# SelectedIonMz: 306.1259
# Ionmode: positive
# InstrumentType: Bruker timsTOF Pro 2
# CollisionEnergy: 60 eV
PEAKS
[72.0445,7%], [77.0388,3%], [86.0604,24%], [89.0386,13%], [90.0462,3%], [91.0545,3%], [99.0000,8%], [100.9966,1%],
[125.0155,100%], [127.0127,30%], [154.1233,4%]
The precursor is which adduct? [M+H-H2O]+. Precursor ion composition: C17H21ClNO2+. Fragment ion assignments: 125.0155 C7H6Cl+, 89.0386 C7H5+, 86.0604 C4H8NO+. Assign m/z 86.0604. C4H8NO+. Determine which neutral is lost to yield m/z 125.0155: C10H15NO2. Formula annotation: C17H22ClNO3. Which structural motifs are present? amide; alcohol; benzene ring; morpholine; aryl chloride. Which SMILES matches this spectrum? O=C(Cc1cccc(Cl)c1)N1CCOCC1C1CCCC1O. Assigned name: 2-(3-chlorophenyl)-1-[3-(2-hydroxycyclopentyl)morpholin-4-yl]ethan-1-one.
